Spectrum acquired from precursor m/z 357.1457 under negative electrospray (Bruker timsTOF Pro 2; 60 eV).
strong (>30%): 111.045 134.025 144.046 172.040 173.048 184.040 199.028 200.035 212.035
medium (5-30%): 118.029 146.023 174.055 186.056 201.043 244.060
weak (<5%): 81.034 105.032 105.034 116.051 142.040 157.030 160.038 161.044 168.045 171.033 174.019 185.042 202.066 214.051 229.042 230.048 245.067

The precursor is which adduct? [M-H]-. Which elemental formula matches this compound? C19H22N2O5. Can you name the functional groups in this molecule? amide, methoxy, benzene ring, pyrrolidine, furan. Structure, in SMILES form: COCc1ccc(C(=O)Nc2cccc(OCC(=O)N3CCCC3)c2)o1.
